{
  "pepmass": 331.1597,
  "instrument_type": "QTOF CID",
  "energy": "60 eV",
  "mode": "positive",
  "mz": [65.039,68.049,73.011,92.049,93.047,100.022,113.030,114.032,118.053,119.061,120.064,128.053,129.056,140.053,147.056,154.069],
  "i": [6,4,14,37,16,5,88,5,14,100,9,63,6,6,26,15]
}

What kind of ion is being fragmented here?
[M+H]+
Give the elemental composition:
C17H22N4OS
Substructures:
amide, thiazole, pyrimidine
Resolved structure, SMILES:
CCc1nc(C)c(C(C)N(C)C(=O)c2cnc(C3CC3)nc2)s1
